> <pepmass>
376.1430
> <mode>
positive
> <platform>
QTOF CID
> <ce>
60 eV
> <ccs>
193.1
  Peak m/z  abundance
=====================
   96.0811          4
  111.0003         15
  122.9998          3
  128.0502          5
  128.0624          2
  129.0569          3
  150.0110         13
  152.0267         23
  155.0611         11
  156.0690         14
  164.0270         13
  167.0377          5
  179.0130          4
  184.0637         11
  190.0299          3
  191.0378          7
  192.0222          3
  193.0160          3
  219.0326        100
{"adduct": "[M+H]+", "formula": "C19H22ClN3O3", "smiles": "Cc1c(C(=O)N2CCCC(CCC(=O)O)C2)cnn1-c1cccc(Cl)c1"}
